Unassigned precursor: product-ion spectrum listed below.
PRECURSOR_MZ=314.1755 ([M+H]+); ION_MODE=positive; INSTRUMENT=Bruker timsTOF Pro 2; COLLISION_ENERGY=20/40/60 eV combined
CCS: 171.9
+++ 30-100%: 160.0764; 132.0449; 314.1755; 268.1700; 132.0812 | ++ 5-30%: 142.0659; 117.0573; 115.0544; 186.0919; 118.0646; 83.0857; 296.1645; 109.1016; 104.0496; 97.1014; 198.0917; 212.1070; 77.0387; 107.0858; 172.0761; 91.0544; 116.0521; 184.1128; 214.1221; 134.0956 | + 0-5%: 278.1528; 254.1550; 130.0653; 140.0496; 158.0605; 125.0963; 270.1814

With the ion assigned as [M+H]+, the free molecule has mass 314.1755 - 1.0073 = 313.1682.
Within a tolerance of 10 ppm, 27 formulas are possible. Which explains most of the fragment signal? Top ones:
C12H23N7OS -0.8 ppm, 67%
C19H23NO3 +1.4 ppm, 93%
C13H24N5O2P +4.7 ppm, 81%
C12H20FN7O2 +6.3 ppm, 86%
C15H19N7O +9.9 ppm, 80%
Scoring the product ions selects C19H23NO3 (mass error +1.4 ppm, RDBE 9).
Formulas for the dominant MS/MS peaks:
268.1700 C18H22NO+, loss of formic acid (or H2O + CO) (CH2O2)
160.0764 C10H10NO+, loss of C9H14O2
142.0659 C10H8N+, loss of C9H16O3
132.0812 C9H10N+, loss of C10H14O3
132.0449 C8H6NO+, loss of C11H18O2
Structural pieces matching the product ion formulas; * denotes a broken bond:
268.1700 *C1(C)CCC(*)(C(=O)N2CCCc3ccccc32)C1(C)C
160.0764 *C(=O)N1CCCc2ccccc21
132.0812 *N1CCCc2ccccc21
Correct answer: CC12CCC(C(=O)N3CCCc4ccccc43)(OC1=O)C2(C)C with formula C19H23NO3
Which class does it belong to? Quinolines and derivatives
